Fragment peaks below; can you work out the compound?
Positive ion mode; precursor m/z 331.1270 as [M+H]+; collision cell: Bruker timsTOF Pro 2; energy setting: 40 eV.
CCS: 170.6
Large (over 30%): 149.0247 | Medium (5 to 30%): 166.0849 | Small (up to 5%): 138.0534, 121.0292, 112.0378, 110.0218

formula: C15H17F3N2O3
smiles: O=C(NC1CCN(CC(F)(F)F)CC1)c1cccc2c1OCO2
